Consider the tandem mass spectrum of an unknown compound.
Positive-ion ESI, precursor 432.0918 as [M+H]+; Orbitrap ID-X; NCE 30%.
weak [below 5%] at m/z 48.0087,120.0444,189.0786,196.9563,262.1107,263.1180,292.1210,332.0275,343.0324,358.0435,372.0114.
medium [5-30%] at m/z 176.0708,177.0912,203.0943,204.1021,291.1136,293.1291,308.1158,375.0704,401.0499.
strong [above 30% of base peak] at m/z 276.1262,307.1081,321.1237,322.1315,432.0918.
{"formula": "C20H22BrN3O3", "smiles": "CNC(=O)N1N=C(c2ccc(Br)cc2)c2cc(OC)c(OC)cc2CC1C"}
